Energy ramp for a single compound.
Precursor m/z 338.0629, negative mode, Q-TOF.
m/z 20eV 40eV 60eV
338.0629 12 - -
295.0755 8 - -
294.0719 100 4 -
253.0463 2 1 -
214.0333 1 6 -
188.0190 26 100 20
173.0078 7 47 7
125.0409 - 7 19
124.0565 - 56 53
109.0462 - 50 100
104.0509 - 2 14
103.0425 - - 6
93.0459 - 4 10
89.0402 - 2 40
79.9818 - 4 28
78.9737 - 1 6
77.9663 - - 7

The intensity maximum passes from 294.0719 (C13H13FN3O2S-) at low energy to 109.0462 (C7H6F-) at high energy.
1. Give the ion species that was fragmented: [M-H]-
2. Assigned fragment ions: 294.0719 C13H13FN3O2S-, 188.0190 C7H7FNO2S-, 173.0078 C7H6FO2S-, 109.0462 C7H6F-, 89.0402 C7H5-, 79.9818 H2NO2S-
3. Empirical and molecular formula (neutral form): C14H14FN3O4S
4. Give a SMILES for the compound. Cc1ccc(S(=O)(=O)N2CC(c3cc(C(=O)O)[nH]n3)C2)cc1F
5. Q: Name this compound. 3-[1-(3-fluoro-4-methylbenzenesulfonyl)azetidin-3-yl]-1H-pyrazole-5-carboxylic acid
